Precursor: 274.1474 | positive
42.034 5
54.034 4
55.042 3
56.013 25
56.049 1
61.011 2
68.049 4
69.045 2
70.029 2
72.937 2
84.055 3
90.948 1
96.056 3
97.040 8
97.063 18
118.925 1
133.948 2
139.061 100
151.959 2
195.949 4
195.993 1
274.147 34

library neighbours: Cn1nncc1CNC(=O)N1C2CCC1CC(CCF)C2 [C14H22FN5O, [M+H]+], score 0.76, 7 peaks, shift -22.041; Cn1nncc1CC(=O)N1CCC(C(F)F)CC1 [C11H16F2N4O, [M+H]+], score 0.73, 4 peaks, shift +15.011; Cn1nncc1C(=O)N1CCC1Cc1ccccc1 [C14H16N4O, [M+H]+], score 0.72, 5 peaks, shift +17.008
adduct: [M+H]+
formula: C11H17F2N5O
fragments: 139.061 C5H7N4O+; 97.063 C4H7N3+; 97.040 C4H5N2O+; 56.013 C2H2NO+; 42.034 C2H4N+
groups: urea
smiles: Cn1nncc1CNC(=O)NC1CCC(F)(F)CC1
instrument: Orbitrap ID-X, MSn scans merged into one pseudo-MS2
collision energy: merged NCE 20/30/40/45/60
